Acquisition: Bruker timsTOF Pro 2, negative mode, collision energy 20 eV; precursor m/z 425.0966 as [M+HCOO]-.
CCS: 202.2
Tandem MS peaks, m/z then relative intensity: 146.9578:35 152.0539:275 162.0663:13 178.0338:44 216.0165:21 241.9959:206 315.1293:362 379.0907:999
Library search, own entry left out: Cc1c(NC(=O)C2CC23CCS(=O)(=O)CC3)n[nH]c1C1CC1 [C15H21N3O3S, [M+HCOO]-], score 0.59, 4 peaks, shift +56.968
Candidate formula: C16H20N4O3S2
Name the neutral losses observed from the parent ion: CH2O2 (formic acid from the adduct) to 379.0907
What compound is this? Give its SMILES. CC1CC(NC(=O)Nc2cn(C)nc2C2CC2)c2ccsc2S1(=O)=O
